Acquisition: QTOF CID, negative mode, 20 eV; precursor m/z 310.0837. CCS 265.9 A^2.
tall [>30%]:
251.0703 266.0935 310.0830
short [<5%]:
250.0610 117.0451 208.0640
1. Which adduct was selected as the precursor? [M-H]-
2. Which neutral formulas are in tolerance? C16H13N3O4 (+1.2 ppm), C14H18FN3S2 (-5.3 ppm), C16H16ClF2NO (+6.8 ppm); 51 CHNOPSFCl formulas within 10 ppm
3. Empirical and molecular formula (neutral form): C16H13N3O4
4. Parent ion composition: C16H12N3O4-
5. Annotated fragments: 266.0935 C15H12N3O2-, 250.0610 C14H8N3O2-
6. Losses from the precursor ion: CO2 (carbon dioxide) to 266.0935
7. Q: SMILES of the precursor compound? COc1ccc(NC(=O)c2cn3ccccc3n2)c(C(=O)O)c1
